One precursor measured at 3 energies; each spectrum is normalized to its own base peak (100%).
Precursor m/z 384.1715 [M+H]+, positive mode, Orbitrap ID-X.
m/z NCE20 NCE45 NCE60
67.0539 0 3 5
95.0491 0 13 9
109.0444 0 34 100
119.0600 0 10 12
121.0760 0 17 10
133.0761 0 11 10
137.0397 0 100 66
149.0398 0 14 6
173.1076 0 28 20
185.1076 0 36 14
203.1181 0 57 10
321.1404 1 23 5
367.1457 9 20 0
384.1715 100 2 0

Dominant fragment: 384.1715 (C21H23FN3O3+) at low energy, 109.0444 (C7H6F+) at high energy.
Which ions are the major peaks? 367.1457 C21H20FN2O3+, 321.1404 C20H18FN2O+, 203.1181 C12H15N2O+, 185.1076 C12H13N2+, 173.1076 C11H13N2+, 149.0398 C9H6FO+, 137.0397 C8H6FO+, 133.0761 C8H9N2+. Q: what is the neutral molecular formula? C21H22FN3O3. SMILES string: NC(=O)C1CCN(c2ccccc2NC(=O)C2Cc3cc(F)ccc3O2)CC1.
